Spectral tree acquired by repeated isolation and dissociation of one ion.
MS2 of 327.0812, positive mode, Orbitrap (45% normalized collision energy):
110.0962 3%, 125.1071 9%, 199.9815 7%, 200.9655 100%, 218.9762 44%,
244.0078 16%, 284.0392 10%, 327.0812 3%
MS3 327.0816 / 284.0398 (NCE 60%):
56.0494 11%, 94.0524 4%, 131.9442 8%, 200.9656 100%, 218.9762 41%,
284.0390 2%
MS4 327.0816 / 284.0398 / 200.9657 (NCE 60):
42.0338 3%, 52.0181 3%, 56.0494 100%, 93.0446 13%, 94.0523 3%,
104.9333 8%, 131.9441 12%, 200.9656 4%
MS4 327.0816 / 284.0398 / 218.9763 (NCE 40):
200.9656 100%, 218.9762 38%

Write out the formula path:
C13H20BrN4O+, minus C2H5N gives C11H15BrN3O+, minus C5H9N gives C6H6BrN2O+
Q: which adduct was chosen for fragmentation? [M+H]+. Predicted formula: C13H19BrN4O. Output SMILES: Cc1c(Br)c(C(=O)N2CCN3CCCC3C2)nn1C.
